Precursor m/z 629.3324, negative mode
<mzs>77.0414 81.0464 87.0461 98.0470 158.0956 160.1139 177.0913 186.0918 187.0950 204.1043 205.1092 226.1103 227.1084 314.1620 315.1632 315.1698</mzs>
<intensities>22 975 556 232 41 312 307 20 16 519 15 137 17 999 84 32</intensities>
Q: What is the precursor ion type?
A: [2M-H]-
Q: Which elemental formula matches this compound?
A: C16H21N5O2
Q: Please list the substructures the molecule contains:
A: carboxylic acid, secondary amine, benzene ring
Q: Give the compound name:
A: 3-{[(1-cyclopropyl-1H-1,2,3,4-tetrazol-5-yl)methyl]amino}-2,2-dimethyl-3-phenylpropanoic acid
Q: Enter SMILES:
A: CC(C)(C(=O)O)C(NCc1nnnn1C1CC1)c1ccccc1
Q: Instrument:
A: Bruker timsTOF Pro 2
Q: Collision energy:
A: 60 eV
Q: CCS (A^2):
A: 248.2
